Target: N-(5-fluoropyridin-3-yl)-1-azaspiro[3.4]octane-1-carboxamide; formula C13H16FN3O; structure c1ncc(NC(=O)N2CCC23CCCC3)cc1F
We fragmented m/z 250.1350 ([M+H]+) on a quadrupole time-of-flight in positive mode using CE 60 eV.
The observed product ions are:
96.026: 100 "C5H3FN+";
139.031: 95 "C6H4FN2O+";
113.052: 79 "C5H6FN2+";
84.026: 28;
86.041: 25;
76.020: 13;
93.046: 10;
119.025: 10 "C6H3N2O+";
91.030: 7;
111.036: 4 "C5H4FN2+";
75.012: 2
